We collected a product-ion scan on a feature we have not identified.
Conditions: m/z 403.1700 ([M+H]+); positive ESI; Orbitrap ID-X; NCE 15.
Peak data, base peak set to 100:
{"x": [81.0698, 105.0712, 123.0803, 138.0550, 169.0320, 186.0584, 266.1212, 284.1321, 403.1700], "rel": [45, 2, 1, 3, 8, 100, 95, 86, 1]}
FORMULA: C21H26N2O4S
GROUPS: sulfonamide; carbamate; benzene ring
SMILES: Cc1ccc(C)c(S(=O)(=O)NC2CCCC(OC(=O)Nc3ccccc3)C2)c1
